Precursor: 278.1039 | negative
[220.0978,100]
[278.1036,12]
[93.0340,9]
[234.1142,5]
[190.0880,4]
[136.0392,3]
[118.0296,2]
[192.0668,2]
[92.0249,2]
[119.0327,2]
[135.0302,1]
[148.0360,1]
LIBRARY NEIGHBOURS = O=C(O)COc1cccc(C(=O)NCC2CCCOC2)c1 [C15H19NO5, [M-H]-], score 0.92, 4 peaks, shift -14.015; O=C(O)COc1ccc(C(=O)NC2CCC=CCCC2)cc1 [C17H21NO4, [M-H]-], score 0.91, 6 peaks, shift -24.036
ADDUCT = [M-H]-
FORMULA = C14H17NO5
RDBE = 7
SMILES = CC1(NC(=O)c2cccc(OCC(=O)O)c2)CCOC1
NAME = 2-{3-[(3-methyloxolan-3-yl)carbamoyl]phenoxy}acetic acid
INSTRUMENT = Bruker timsTOF Pro 2
COLLISION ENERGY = 20/40/60 eV combined
CCS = 173.1
